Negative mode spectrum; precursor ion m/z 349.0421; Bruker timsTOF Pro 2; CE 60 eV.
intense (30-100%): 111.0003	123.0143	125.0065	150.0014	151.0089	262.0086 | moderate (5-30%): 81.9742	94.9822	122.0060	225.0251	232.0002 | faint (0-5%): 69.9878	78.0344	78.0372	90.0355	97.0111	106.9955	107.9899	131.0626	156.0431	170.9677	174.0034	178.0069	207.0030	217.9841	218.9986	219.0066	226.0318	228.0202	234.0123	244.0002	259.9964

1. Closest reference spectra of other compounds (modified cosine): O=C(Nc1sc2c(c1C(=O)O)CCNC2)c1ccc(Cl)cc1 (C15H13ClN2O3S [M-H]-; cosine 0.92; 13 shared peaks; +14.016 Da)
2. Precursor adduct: [M-H]-
3. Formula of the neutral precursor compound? C16H15ClN2O3S
4. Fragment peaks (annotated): 262.0086 C13H9ClNOS-, 150.0014 C7H4NOS-, 125.0065 C6H5OS-
5. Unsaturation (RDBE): 10
6. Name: 2-(4-chlorobenzamido)-6-methyl-4H,5H,6H,7H-thieno[2,3-c]pyridine-3-carboxylic acid
7. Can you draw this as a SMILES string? c1cc(Cl)ccc1C(=O)Nc1sc2c(c1C(=O)O)CCN(C)C2
